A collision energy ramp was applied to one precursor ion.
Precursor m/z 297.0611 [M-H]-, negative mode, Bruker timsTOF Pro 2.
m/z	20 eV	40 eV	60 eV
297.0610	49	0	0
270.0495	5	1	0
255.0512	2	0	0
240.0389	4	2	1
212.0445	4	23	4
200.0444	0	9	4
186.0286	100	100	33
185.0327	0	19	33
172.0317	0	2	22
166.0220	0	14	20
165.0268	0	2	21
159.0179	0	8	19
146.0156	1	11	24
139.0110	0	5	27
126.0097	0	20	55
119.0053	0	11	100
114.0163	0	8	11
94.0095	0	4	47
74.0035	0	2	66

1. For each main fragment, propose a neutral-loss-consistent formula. 212.0445 C9H5F3N3-; 186.0286 C7H3F3N3-; 185.0327 C8H4F3N2-; 172.0317 C9H3FN3-; 166.0220 C7H2F2N3-; 165.0268 C8H3F2N2-; 159.0179 C6H2F3N2-; 146.0156 C7HFN3-
2. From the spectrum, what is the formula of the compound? C12H9F3N4O2
3. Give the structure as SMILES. O=C1CC(Nc2ccc(C(F)(F)F)c(C#N)n2)C(=O)N1C
4. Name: 6-[(1-methyl-2,5-dioxopyrrolidin-3-yl)amino]-3-(trifluoromethyl)pyridine-2-carbonitrile
